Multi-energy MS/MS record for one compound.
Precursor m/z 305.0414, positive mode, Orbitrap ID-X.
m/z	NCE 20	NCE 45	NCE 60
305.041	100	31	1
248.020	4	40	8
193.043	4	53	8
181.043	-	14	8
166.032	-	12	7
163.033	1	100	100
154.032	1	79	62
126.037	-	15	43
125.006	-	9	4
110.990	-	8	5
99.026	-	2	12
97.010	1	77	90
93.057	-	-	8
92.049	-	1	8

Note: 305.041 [C14H13N2O2S2+] is the top peak at low CE, replaced by 163.033 [C8H7N2S+] once the energy is high.
Fragmented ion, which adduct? [M+H]+
Peak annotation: 193.043 C9H9N2OS+, 181.043 C8H9N2OS+, 163.033 C8H7N2S+, 99.026 C5H7S+, 97.010 C5H5S+
From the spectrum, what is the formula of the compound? C14H12N2O2S2
What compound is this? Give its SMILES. Cc1sc2ncn(CC(=O)c3cccs3)c(=O)c2c1C
